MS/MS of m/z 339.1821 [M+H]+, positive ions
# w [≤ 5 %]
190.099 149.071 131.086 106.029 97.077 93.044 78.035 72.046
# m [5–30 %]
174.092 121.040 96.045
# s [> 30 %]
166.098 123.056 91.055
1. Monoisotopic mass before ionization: 338.1743
2. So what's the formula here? C19H22N4O2
3. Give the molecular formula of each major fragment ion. 190.099 C10H12N3O+, 174.092 C11H12NO+, 166.098 C8H12N3O+, 149.071 C8H9N2O+, 123.056 C6H7N2O+, 121.040 C6H5N2O+, 96.045 C5H6NO+, 91.055 C7H7+
4. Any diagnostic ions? 91.055 = benzyl/tropylium
5. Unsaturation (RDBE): 11
6. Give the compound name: 6-[(1-benzyl-5-oxopyrrolidin-3-yl)amino]-N,N-dimethylpyridine-3-carboxamide
7. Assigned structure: c1ccc(CN2CC(Nc3ccc(C(=O)N(C)C)cn3)CC2=O)cc1
8. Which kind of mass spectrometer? Bruker timsTOF Pro 2
9. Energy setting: 40 eV
10. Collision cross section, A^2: 179.1
